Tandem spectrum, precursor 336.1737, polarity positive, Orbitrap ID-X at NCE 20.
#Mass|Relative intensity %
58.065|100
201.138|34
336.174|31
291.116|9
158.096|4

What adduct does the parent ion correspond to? [M+H]+
Possible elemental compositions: C16H27ClFNO3 (+0.2 ppm), C17H25N3O2S (-1.0 ppm), C15H19F2N7 (-1.7 ppm), C9H24ClF2N7O2 (+4.8 ppm); 16 CHNOPSFCl formulas within 5 ppm
Q: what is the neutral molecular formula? C17H25N3O2S
Which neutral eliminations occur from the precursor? C2H7N (dimethylamine or ethylamine) to 291.116
Which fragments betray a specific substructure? 58.065 = dimethyliminium
What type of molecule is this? Organoheterocyclic compounds > Indoles and derivatives > Tryptamines and derivatives
What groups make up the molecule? tertiary amine; sulfonamide; benzene ring; indole; pyrrolidine
SMILES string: CN(C)CCc1c[nH]c2ccc(CS(=O)(=O)N3CCCC3)cc12
Annotated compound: Almotriptan
